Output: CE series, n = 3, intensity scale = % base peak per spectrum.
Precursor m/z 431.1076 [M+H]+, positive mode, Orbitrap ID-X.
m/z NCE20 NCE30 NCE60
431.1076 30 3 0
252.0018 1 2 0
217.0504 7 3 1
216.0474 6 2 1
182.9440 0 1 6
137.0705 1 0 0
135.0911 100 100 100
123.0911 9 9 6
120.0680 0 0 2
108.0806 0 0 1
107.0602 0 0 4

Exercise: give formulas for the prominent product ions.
135.0911 C8H11N2+
Which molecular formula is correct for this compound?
C20H23BrN4O2
Structural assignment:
O=C(NCc1cnc2n1CCCC2)C1CCCN1C(=O)c1ccc(Br)cc1
